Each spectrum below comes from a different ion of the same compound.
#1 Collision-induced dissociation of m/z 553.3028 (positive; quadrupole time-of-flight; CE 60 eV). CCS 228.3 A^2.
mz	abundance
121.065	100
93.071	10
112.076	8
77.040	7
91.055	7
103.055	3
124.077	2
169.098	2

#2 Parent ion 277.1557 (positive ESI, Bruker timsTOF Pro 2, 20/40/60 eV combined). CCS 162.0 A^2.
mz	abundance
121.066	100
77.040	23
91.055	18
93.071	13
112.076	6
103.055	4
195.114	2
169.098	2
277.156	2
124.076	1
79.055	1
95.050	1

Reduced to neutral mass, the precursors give 276.1478 from 553.3028 as [2M+H]+, 276.1484 from 277.1557 as [M+H]+.
{"formula": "C15H20N2O3", "fragments": "from the [2M+H]+ precursor, 121.065 C8H9O+, 112.076 C6H10NO+, 93.071 C7H9+, 91.055 C7H7+, 77.040 C6H5+", "name": "5-{4H,5H,6H,7H,8H-furo[3,2-c]azepine-5-carbonyl}-5-methylpiperidin-2-one", "smiles": "CC1(C(=O)N2CCCc3occc3C2)CCC(=O)NC1"}
